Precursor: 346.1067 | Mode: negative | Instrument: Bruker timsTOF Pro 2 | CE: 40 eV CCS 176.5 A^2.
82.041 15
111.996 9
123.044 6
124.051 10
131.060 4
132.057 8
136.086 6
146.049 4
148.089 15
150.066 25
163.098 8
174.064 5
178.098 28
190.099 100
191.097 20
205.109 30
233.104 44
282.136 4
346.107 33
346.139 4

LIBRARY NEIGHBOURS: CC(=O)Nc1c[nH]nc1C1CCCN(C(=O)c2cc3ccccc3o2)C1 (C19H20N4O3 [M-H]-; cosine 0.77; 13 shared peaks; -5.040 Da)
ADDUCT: [M-H]-
NEUTRAL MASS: 347.1149
FORMULA: C16H18ClN5O2
FRAGMENTS: 233.104 C11H13N4O2-; 205.109 C10H13N4O-; 190.099 C10H12N3O-; 178.098 C9H12N3O-; 150.066 C7H8N3O-; 148.089 C8H10N3-; 124.051 C5H6N3O-; 82.041 C3H4N3-
SMILES: CC(=O)Nc1c[nH]nc1C1CCCN(C(=O)c2ccncc2Cl)C1
